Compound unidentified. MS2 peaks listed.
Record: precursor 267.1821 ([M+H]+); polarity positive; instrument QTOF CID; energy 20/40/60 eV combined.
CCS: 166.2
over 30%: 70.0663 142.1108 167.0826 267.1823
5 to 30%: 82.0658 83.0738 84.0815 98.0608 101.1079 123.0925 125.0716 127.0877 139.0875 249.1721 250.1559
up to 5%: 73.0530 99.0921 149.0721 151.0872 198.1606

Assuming [M+H]+, what neutral mass results? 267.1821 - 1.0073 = 266.1748 Da.
6 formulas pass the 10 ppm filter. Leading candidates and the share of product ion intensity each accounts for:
C13H22N4O2 +2.1 ppm, 83%
C10H23FN4O3 -2.2 ppm, 49%
C11H27N2O3P -4.2 ppm, 40%
Fragment-based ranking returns C13H22N4O2; error = +2.1 ppm, RDBE = 5.
Given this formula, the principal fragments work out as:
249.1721 C13H21N4O+, loss of water (H2O)
167.0826 C8H11N2O2+, loss of C5H12N2
142.1108 C7H14N2O+, loss of C6H9N2O
101.1079 C5H13N2+, loss of C8H10N2O2
98.0608 C5H8NO+, loss of C8H15N3O
84.0815 C5H10N+, loss of C8H13N3O2
70.0663 C4H8N+, loss of C9H15N3O2; pyrrolinium (proline/pyrrolidine immonium)
Likely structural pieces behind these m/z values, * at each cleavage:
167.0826 *C(=O)COc1c(C)nn(C)c1C
142.1108 *CC(=O)N1CCCC1CN
101.1079 *N1CCCC1CN
98.0608 *C(=O)N1CCCC1*
The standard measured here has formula C13H22N4O2 and structure Cc1nn(C)c(C)c1OCC(=O)N1CCCC1CN.
